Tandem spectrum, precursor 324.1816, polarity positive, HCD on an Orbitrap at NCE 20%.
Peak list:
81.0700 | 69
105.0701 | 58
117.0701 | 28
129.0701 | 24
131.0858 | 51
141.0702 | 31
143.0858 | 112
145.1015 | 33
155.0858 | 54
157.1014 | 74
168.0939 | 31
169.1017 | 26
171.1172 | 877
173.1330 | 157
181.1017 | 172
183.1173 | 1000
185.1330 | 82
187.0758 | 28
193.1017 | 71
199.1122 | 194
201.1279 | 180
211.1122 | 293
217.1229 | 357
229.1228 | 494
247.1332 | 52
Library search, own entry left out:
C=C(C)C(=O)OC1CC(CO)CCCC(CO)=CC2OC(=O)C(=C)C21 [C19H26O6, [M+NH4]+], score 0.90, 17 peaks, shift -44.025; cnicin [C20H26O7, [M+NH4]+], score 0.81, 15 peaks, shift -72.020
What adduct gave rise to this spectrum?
[M+NH4]+
Possible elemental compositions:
C10H22N6O3S (+1.2 ppm), C10H20ClFN8 (-1.9 ppm), C13H18F4N4 (+3.3 ppm), C17H22O5 (+3.4 ppm), C11H15FN10 (+4.1 ppm); 14 CHNOPSFCl formulas within 5 ppm
What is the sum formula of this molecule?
C17H22O5
What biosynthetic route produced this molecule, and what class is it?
Terpenoids / Sesquiterpenoids / Germacrane sesquiterpenoids
What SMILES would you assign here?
C=C1C(=O)OC2C=C(COC(C)=O)CCC=C(CO)CCC12
Q: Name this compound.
Perymeniolide
